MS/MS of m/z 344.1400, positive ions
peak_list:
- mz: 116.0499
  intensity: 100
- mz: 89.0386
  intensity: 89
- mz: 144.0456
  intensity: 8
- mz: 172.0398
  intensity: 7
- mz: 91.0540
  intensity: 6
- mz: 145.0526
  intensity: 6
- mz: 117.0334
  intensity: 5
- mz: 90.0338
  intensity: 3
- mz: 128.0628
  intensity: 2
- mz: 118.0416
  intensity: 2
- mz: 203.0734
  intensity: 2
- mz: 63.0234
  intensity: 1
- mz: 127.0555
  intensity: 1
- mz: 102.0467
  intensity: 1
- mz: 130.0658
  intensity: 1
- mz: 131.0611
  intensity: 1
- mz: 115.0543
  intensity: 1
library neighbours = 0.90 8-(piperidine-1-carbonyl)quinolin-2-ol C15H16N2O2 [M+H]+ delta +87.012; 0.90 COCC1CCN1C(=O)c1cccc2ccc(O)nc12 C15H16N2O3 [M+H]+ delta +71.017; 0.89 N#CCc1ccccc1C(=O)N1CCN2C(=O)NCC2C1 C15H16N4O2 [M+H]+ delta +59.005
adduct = [M+H]+
formula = C21H17N3O2
smiles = C=CCN(Cc1ccc(C#N)cc1)C(=O)c1ccc(-c2cnco2)cc1
name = N-[(4-cyanophenyl)methyl]-4-(1,3-oxazol-5-yl)-N-(prop-2-en-1-yl)benzamide
instrument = Bruker timsTOF Pro 2
collision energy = 60 eV
ccs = 190.3
